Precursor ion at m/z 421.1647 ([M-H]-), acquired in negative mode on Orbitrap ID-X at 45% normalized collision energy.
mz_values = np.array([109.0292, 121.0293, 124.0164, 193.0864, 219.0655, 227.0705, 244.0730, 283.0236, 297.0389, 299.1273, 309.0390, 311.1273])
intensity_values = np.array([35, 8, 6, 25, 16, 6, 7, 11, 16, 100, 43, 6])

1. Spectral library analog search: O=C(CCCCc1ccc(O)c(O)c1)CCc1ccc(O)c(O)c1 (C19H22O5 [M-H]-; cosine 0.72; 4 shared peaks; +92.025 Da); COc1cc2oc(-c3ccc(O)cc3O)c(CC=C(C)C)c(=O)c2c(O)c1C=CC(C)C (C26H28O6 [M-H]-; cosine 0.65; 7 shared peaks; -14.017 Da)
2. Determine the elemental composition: C25H26O6
3. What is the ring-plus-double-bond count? 13
4. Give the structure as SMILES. CC(C)=CCc1c(-c2ccc(O)cc2O)oc2c(CC=C(C)C)c(O)cc(O)c2c1=O
5. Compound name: Mulberrin
6. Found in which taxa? Morus alba, Artocarpus heterophyllus and others
